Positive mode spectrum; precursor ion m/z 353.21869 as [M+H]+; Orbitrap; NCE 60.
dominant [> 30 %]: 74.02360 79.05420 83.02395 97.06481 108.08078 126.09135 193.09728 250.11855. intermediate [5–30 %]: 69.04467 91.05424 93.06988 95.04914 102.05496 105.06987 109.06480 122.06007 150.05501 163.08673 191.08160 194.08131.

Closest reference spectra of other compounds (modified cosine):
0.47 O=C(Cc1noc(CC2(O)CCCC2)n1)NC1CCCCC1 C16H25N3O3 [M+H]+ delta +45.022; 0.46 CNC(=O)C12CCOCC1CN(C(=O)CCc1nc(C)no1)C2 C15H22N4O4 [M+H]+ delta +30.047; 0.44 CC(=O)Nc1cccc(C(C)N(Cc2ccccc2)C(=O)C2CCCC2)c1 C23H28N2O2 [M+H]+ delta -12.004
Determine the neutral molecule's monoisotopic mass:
352.2111
Which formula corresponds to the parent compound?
C17H28N4O4
Which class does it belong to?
Organoheterocyclic compounds > Pyrrolidines
Give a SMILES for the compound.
CCOCCCNC(=O)N1CC(c2nc(C)no2)C2(CCOCC2)C1
Known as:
N-(3-ethoxypropyl)-4-(3-methyl-1,2,4-oxadiazol-5-yl)-8-oxa-2-azaspiro[4.5]decane-2-carboxamide
